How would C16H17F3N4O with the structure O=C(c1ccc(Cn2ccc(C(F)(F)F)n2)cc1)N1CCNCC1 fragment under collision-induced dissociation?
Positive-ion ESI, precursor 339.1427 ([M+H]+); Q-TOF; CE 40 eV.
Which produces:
- 253.059   100.0 "C12H8F3N2O+"
- 225.064   51.0 "C11H8F3N2+"
- 205.057   22.2 "C11H7F2N2+"
- 155.061   8.1 "C10H7N2+"
- 147.016   11.7 "C5H2F3N2+"
- 105.034   20.9 "C7H5O+"
- 89.039   23.8 "C7H5+"
- 77.039   4.0 "C6H5+"
Ion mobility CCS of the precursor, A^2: 181.8
